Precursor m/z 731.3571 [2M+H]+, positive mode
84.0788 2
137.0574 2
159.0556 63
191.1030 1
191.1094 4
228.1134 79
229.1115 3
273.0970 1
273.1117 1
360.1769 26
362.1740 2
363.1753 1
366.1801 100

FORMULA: C21H23N3O3
PRECURSOR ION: C42H47N6O6+
FRAGMENTS: 366.1801 C21H24N3O3+; 228.1134 C13H14N3O+; 159.0556 C9H7N2O+
GROUPS: amide; methoxy; benzene ring; pyridine; pyrrolidine; imidazole
SMILES: COc1ccc(C2CCCN2C(=O)c2cn3ccc(C)cc3n2)c(OC)c1
NAME: 2-(2,4-dimethoxyphenyl)-1-{7-methylimidazo[1,2-a]pyridine-2-carbonyl}pyrrolidine
INSTRUMENT: Bruker timsTOF Pro 2
COLLISION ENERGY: stepped 20/40/60 eV
CCS: 261.8
